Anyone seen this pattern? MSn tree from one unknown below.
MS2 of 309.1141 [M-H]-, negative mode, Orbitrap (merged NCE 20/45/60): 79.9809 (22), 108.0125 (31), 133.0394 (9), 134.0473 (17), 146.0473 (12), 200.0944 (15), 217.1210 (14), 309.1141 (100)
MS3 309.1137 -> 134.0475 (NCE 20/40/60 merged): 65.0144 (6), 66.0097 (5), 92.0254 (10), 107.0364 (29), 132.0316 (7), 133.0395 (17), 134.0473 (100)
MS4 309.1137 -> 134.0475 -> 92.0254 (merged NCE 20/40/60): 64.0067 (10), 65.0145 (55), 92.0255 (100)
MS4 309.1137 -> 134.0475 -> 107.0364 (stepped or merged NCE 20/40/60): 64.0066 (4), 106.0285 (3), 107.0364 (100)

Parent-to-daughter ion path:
C12H17N6O2S- -(C7H13NO2S)-> C5H4N5- -(CH2N2)-> C4H2N3-
C12H17N6O2S- -(C7H13NO2S)-> C5H4N5- -(CHN)-> C4H3N4-
FORMULA: C12H18N6O2S
SMILES: C1CN(c2ncnc3nc[nH]c23)CCC1NS(=O)(=O)CC
